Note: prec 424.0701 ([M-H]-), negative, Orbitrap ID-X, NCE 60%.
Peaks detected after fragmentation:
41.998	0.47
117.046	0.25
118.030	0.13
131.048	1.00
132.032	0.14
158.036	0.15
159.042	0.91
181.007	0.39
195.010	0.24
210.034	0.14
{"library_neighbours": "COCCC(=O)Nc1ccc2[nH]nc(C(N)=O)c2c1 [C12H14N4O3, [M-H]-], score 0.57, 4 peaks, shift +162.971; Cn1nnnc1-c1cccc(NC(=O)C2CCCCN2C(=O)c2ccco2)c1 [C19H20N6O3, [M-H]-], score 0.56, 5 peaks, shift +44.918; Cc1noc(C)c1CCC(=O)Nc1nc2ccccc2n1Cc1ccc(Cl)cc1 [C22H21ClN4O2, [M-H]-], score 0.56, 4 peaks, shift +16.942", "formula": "C17H14F3N5O3S", "precursor_ion": "C17H13F3N5O3S-", "groups": "amide, sulfonamide, benzene ring, trifluoromethyl", "smiles": "FC(F)(F)c1ccc(CC(=O)NS(=O)(=O)c2cccc(-c3nnnn3C)c2)cc1"}
